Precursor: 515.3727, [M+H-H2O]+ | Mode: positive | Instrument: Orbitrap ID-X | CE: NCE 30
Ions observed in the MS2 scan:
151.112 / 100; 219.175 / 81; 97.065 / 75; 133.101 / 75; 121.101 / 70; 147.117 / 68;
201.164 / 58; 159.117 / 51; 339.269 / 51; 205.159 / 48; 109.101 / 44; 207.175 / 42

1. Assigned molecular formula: C32H52O6
2. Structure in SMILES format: CC(=O)OC(C(O)CC(C)C1=C2CC(O)C3C4(C)CCC(=O)C(C)(C)C4CCC3(C)C2(C)CC1)C(C)(C)O
3. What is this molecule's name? alisol A 24-acetate
4. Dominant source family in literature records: Alismataceae
